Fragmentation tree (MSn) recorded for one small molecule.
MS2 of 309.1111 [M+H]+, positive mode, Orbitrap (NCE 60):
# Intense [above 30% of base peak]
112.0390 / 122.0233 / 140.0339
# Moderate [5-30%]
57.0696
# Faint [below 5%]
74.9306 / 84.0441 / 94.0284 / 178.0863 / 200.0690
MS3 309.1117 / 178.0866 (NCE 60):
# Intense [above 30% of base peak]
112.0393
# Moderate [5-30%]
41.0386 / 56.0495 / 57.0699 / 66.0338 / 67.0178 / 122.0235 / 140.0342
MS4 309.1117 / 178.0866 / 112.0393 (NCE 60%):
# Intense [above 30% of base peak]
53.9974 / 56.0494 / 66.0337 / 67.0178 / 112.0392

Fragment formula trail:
C14H18ClN4O2+, minus C4H6ClN3 gives C10H12NO2+
{"formula": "C14H17ClN4O2", "smiles": "Cc1[nH]nc(NC(=O)c2cccn(CC(C)C)c2=O)c1Cl"}
